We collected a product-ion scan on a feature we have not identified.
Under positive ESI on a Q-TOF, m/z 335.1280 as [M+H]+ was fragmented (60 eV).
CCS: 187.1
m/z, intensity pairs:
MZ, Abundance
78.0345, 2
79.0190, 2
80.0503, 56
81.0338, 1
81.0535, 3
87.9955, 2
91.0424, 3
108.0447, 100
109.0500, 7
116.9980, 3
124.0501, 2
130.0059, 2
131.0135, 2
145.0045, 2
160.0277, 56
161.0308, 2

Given [M+H]+, one obtains M = 335.1280 - 1.0073 = 334.1207 Da.
Elemental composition C16H19ClN4O2 (+3.2 ppm, RDBE 9), picked from 76 formulas within 10 ppm.
Annotated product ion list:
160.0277 C5H7ClN3O+, loss of C11H13NO
108.0447 C6H6NO+, loss of C10H14ClN3O
80.0503 C5H6N+, loss of C11H14ClN3O2
Give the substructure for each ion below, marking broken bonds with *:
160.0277 *Nc1cnn(C)c(=O)c1Cl
108.0447 *Cc1ccc(O*)nc1
80.0503 *c1ccc(*)nc1
Compound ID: 4-chloro-5-({[6-(cyclopentyloxy)pyridin-3-yl]methyl}amino)-2-methyl-2,3-dihydropyridazin-3-one; molecular formula C16H19ClN4O2; SMILES Cn1ncc(NCc2ccc(OC3CCCC3)nc2)c(Cl)c1=O
